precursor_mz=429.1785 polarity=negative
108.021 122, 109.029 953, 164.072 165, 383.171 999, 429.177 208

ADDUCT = [M+HCOO]-
FORMULA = C20H24N4O4
FRAGMENTS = 383.171 C20H23N4O4-, 164.072 C9H10NO2-, 109.029 C6H5O2-
RDBE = 11
SMILES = O=C(NCc1cccnc1N1CCOCC1)NCC1COc2ccccc2O1
NAME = 3-[(2,3-dihydro-1,4-benzodioxin-2-yl)methyl]-1-{[2-(morpholin-4-yl)pyridin-3-yl]methyl}urea
INSTRUMENT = Bruker timsTOF Pro 2
COLLISION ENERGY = 20/40/60 eV combined
CCS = 209.3
